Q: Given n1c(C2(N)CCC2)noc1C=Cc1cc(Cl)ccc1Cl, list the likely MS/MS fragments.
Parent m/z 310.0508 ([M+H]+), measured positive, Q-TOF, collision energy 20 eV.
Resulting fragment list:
Mass: 293.0248; 198.9715; 70.0658; 281.0250; 310.0514; 112.0875; 170.9766; 95.0610
Relative: 100; 70; 36; 14; 9; 6; 6; 6
ion: C14H11Cl2N2O+; -; C4H8N+; C13H11Cl2N2O+; C14H14Cl2N3O+; C5H10N3+; C8H5Cl2+; C5H7N2+
Collision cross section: 184.2
